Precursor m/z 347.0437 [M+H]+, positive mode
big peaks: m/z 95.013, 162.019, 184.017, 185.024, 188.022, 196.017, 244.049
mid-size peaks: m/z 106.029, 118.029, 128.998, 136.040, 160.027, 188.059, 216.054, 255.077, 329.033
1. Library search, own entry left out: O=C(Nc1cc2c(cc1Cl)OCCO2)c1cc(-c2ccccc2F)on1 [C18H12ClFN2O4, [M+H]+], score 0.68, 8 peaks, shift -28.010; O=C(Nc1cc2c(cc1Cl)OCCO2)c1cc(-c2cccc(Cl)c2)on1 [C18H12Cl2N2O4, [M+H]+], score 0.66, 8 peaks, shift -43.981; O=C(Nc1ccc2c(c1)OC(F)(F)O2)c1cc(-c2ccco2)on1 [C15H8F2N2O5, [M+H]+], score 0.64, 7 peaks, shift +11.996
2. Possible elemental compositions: C9H17Cl2N4O4P (-0.1 ppm), C16H11ClN2O5 (+2.2 ppm), C14H7F5N2O3 (-3.6 ppm), C13H8FN6O3P (-4.4 ppm), C8H14F4O8S (+5.4 ppm); 134 CHNOPSFCl formulas within 10 ppm
3. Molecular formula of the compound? C16H11ClN2O5
4. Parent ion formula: C16H12ClN2O5+
5. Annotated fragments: 216.054 C11H8N2O3+; 196.017 C9H7ClNO2+; 184.017 C8H7ClNO2+; 162.019 C8H4NO3+; 106.029 C6H4NO+
6. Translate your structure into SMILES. O=C(Nc1cc2c(cc1Cl)OCCO2)c1cc(-c2ccco2)on1
7. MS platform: Bruker timsTOF Pro 2
8. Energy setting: 40 eV
9. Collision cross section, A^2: 176.7
